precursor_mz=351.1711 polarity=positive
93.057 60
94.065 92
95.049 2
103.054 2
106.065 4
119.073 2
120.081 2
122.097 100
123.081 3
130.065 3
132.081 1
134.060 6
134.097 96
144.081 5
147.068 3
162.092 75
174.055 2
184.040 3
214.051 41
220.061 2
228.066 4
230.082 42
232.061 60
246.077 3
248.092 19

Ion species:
[M+H]+
Which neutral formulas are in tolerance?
C12H24FN6O3P (+1.9 ppm), C21H22N2O3 (+2.2 ppm), C13H26F4N2O2S (-3.7 ppm); 31 CHNOPSFCl formulas within 5 ppm
Formula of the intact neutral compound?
C21H22N2O3
Key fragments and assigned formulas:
230.082 C13H12NO3+, 214.051 C12H8NO3+, 162.092 C10H12NO+, 144.081 C10H10N+, 134.060 C8H8NO+, 122.097 C8H12N+, 94.065 C6H8N+, 93.057 C6H7N+
Instrument:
Orbitrap ID-X
Collision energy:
NCE 60%
